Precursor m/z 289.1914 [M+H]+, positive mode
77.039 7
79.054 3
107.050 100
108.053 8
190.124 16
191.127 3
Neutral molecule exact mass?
288.1838
Candidate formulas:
C10H24N8S (-1.2 ppm), C17H24N2O2 (+1.2 ppm), C16H29ClO2 (-5.2 ppm), C10H21FN8O (+6.6 ppm); 10 CHNOPSFCl formulas within 10 ppm
Predicted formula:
C17H24N2O2
How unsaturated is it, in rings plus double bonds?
7
Tentative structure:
C1CCC(NCc2cccc(O)c2)(C(=O)NCC2CC2)C1
Identify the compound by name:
N-(cyclopropylmethyl)-1-{[(3-hydroxyphenyl)methyl]amino}cyclopentane-1-carboxamide
MS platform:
Bruker timsTOF Pro 2
Collision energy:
40 eV
CCS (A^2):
176.9
